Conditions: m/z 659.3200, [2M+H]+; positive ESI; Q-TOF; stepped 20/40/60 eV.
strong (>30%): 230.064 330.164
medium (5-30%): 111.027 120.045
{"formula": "C18H23N3OS", "smiles": "Cc1ccc(CNc2ccc(C(=O)N3CCN(C)CC3)cc2)s1", "name": "4-(4-methylpiperazine-1-carbonyl)-N-[(5-methylthiophen-2-yl)methyl]aniline"}
